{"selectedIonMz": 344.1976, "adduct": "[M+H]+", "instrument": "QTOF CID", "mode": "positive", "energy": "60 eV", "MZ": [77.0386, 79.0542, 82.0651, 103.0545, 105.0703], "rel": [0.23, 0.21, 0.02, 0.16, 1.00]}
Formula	C19H25N3O3
Smiles	COCc1nocc1C(=O)NC1CCN(Cc2cccc(C)c2)CC1
